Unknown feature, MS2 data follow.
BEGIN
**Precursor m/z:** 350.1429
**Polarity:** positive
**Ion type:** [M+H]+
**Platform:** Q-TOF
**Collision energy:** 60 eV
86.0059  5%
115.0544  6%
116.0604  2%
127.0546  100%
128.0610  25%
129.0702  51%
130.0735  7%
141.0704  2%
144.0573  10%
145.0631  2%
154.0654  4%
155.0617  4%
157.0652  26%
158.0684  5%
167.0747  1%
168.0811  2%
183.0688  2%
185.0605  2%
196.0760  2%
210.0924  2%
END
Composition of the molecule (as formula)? C18H23NO4S. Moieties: amide, benzene ring. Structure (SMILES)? CC(C)(C)S(=O)(=O)CCNC(=O)COc1ccc2ccccc2c1.
